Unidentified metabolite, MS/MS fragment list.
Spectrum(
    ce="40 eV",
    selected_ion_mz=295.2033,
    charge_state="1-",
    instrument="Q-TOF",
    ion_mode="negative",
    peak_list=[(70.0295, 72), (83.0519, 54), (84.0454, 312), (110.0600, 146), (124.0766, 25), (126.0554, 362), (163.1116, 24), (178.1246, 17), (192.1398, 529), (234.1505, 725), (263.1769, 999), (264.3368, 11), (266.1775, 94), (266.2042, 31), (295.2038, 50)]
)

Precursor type [M-H]-; M(neutral) = 295.2033 + 1.0073 = 296.2106 Da.
10 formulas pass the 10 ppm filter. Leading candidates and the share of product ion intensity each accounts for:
C9H28N8OS -0.3 ppm, 82%
C16H28N2O3 +2.0 ppm, 97%
C10H29N6O2P +5.5 ppm, 96%
C9H25FN8O2 +7.2 ppm, 82%
Fragment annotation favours C16H28N2O3, with a +2.0 ppm error and RDBE of 4.
MS2 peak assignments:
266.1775 C15H24NO3-, loss of CH3N
263.1769 C15H23N2O2-, loss of methanol (CH4O)
234.1505 C14H20NO2-, loss of C2H7NO
192.1398 C12H18NO-, loss of C4H9NO2
126.0554 C6H8NO2-, loss of C10H19NO
110.0600 C6H8NO-, loss of C10H19NO2
84.0454 C4H6NO-, loss of C12H21NO2
Fragmentation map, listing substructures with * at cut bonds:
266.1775 *C(=O)CCC(*)(C)C(=O)NCC1(CCOC)CCCC1
263.1769 *CCC1(CNC(=O)C2(C)CCC(=O)NC2)CCCC1
126.0554 *C(=O)C1(*)CCC(=O)NC1
110.0600 *C1(C)CCC(=O)NC1
The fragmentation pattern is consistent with COCCC1(CNC(=O)C2(C)CCC(=O)NC2)CCCC1, formula C16H28N2O3.
